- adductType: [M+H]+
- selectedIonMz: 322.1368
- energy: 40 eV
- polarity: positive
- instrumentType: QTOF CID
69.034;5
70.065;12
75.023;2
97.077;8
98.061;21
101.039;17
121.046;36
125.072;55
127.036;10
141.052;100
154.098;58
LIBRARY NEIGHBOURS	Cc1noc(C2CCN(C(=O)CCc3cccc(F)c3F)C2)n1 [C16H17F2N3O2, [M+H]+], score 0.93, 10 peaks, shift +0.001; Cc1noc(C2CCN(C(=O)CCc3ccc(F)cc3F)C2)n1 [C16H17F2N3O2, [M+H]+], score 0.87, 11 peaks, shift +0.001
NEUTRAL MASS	321.1289
CANDIDATE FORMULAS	C11H15N9O3 (-0.8 ppm), C7H19F3N7O2P (+1.6 ppm), C16H17F2N3O2 (+2.0 ppm), C11H17F6N3O (+6.0 ppm), C9H22F3N5S2 (+8.3 ppm); 41 CHNOPSFCl formulas within 10 ppm
FORMULA	C16H17F2N3O2
DIAGNOSTIC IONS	70.065 = pyrrolinium (proline/pyrrolidine immonium)
RDBE	9
SMILES	Cc1noc(C2CCN(C(=O)CCc3cc(F)ccc3F)C2)n1
